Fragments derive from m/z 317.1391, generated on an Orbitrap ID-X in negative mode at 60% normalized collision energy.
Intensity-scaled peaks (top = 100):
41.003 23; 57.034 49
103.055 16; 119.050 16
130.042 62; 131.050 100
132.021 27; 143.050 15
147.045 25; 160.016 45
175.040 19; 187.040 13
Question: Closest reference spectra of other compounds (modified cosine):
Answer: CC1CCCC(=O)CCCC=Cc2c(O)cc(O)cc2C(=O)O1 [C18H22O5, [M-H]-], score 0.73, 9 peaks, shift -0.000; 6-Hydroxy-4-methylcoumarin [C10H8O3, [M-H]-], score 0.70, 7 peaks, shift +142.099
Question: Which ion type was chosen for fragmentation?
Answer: [M-H]-
Question: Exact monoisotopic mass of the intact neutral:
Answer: 318.1467
Question: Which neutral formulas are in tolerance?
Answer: C18H22O5 (-1.1 ppm), C12H23N4O4P (+2.2 ppm), C11H25ClF2N4S (+2.3 ppm); 22 CHNOPSFCl formulas within 5 ppm
Question: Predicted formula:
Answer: C18H22O5
Question: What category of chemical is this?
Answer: Macrolides and analogues / Zearalenones
Question: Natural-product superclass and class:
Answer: Polyketides; Macrolides; Zearalenones
Question: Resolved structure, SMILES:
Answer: C1(=O)OC(C)CCCC(=O)CCCC=Cc2cc(O)cc(O)c21
Question: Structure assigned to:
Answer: Zearalenone
